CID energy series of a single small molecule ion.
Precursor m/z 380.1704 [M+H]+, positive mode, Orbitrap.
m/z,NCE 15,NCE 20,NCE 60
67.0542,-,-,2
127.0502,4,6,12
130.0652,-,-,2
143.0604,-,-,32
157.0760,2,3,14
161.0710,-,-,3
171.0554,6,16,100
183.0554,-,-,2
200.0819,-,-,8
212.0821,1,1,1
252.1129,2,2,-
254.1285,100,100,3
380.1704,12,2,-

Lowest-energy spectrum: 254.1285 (C15H16N3O+) on top. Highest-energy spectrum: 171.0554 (C10H7N2O+) on top.
Q: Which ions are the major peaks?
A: 254.1285 C15H16N3O+; 171.0554 C10H7N2O+; 143.0604 C9H7N2+; 127.0502 C5H7N2O2+
Q: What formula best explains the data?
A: C20H21N5O3
Q: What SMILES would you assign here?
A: COc1cnc(OC2CCN(C(=O)c3cccc(-n4cccn4)c3)CC2)nc1
